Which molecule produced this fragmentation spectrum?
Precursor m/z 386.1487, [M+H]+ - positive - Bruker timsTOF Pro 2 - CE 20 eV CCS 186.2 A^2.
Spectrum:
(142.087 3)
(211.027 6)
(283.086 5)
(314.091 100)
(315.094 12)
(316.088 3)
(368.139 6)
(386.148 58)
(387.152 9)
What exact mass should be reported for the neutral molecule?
385.1404
Give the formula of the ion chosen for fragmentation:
C17H25ClN3O5+
What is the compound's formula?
C17H24ClN3O5
Canonical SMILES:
C(=O)(O)c1cnc(N2CC(COCC(=O)N(C)C)OC(C)(C)C2)c(Cl)c1
